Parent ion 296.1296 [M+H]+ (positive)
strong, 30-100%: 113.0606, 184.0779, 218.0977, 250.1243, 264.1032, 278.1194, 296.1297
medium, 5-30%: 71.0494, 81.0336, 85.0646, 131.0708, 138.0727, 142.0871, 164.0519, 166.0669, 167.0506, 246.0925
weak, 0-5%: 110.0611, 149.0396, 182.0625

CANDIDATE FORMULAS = C15H18FNO4 (+1.1 ppm), C8H18FN7O2S (-1.2 ppm), C11H17N7OS (+2.7 ppm), C12H19F2NO5 (-2.7 ppm), C13H17F4NO2 (+9.4 ppm); 27 CHNOPSFCl formulas within 10 ppm
FORMULA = C15H18FNO4
GROUPS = carboxylic acid; amide; methoxy; benzene ring; aryl fluoride
SMILES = COC1CC(C(=O)NCC(C(=O)O)c2ccc(F)cc2)C1
INSTRUMENT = Bruker timsTOF Pro 2
COLLISION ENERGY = 20 eV
CCS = 163.1
